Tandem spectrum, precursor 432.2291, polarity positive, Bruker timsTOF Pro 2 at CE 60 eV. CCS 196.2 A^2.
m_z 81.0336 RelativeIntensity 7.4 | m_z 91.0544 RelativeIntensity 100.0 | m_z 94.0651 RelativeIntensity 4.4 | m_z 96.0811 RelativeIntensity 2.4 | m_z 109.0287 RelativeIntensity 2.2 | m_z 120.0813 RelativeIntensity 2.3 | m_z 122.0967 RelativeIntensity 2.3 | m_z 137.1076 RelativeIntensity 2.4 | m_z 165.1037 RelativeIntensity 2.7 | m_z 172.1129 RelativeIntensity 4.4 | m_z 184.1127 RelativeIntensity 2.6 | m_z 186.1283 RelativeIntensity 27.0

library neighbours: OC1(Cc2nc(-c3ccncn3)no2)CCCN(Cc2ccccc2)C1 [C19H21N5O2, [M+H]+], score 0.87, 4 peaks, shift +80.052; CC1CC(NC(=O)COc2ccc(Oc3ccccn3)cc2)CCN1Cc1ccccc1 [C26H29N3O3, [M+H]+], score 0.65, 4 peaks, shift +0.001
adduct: [M+H]+
neutral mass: 431.2209
candidate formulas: C26H29N3O3 (+2.2 ppm), C19H40ClFNO2PS (+6.6 ppm), C16H39ClN5O2PS (-7.5 ppm), C22H38ClNO3S (-9.9 ppm); 107 CHNOPSFCl formulas within 10 ppm
formula: C26H29N3O3
fragments: 186.1283 C13H16N+, 172.1129 C12H14N+, 94.0651 C6H8N+, 91.0544 C7H7+, 81.0336 C5H5O+
smiles: O=C(c1ccc(Cn2ccccc2=O)o1)N1CCC2C(CCCN2Cc2ccccc2)C1
